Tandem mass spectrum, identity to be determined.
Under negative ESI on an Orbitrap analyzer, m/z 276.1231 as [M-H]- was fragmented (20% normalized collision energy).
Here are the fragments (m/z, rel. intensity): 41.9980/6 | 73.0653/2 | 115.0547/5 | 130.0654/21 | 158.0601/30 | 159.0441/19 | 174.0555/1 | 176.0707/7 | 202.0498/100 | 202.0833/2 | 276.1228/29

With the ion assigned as [M-H]-, the free molecule has mass 276.1231 + 1.0073 = 277.1304.
5 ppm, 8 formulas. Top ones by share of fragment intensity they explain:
C9H20N5O3P 0.0 ppm, 86%
C8H16FN7O3 +1.8 ppm, 98%
C6H18F3N7S +2.6 ppm, 65%
C15H19NO4 -3.7 ppm, 98%
Coverage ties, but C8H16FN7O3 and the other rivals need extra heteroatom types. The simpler C15H19NO4 is right (-3.7 ppm; RDBE 7).
Observed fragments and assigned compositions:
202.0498 C11H8NO3-, loss of C4H10O
176.0707 C10H10NO2-, loss of a Boc group, as isobutene + CO2 (C5H8O2)
159.0441 C10H7O2-, loss of C5H11NO2
158.0601 C10H8NO-, loss of C5H10O3
130.0654 C9H8N-, loss of C6H10O4
115.0547 C9H7-, loss of C6H11NO4
41.9980 CNO-, loss of C14H18O3; cyanate
Compound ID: Boc-D-Tic-OH; molecular formula C15H19NO4; SMILES CC(C)(C)OC(=O)N1Cc2ccccc2CC1C(=O)O
